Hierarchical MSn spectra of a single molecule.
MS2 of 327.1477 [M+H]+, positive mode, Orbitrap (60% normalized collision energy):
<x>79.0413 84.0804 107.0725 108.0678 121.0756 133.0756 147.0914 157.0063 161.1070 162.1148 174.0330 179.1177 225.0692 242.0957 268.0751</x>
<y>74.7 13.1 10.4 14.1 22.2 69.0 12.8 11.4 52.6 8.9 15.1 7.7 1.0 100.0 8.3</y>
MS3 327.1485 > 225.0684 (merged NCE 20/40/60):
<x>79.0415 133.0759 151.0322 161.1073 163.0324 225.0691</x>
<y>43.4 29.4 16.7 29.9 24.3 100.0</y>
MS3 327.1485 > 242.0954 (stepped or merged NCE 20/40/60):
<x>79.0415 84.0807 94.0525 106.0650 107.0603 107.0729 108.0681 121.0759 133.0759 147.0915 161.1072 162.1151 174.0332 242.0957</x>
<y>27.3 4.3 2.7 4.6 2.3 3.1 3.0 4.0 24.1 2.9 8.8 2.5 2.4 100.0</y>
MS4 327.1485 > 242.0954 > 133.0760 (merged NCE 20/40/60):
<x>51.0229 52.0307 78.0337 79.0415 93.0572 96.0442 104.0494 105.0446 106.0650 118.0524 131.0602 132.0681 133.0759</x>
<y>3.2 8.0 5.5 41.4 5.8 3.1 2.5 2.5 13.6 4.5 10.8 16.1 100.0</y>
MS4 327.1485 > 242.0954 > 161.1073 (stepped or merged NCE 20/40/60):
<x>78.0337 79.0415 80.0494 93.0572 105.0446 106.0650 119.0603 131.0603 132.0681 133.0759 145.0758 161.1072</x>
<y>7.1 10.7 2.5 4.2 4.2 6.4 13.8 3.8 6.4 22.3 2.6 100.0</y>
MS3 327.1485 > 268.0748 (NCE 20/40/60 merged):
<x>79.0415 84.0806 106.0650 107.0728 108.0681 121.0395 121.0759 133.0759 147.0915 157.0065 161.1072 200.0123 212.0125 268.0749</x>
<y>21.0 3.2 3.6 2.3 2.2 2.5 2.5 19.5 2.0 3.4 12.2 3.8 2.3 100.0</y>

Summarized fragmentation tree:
C14H23N4O3S+ -(C4H10N2O)-> C10H13N2O2S+
C14H23N4O3S+ -(C4H7NO)-> C10H16N3O2S+ -(C2H7NO2S)-> C8H9N2+
C14H23N4O3S+ -(C4H7NO)-> C10H16N3O2S+ -(H3NO2S)-> C10H13N2+
C14H23N4O3S+ -(C3H9N)-> C11H14N3O3S+
Elemental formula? C14H22N4O3S. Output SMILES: CC(C)NC(=O)NS(=O)(=O)c1cnccc1N1CCCCC1.
